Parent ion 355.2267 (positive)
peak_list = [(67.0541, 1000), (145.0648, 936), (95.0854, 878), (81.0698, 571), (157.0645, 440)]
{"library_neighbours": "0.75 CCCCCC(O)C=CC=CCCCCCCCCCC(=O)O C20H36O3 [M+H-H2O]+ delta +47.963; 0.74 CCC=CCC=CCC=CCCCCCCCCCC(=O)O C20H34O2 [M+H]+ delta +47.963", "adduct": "[M+H-2H2O]+", "formula": "C23H34O5", "class": "Benzenoids > Benzene and substituted derivatives > Phenoxyacetic acid derivatives", "smiles": "CCCCCC(O)CCC1C(O)CC2Cc3c(cccc3OCC(=O)O)CC21", "name": "Treprostinil", "instrument": "Orbitrap ID-X", "collision_energy": "NCE 60"}
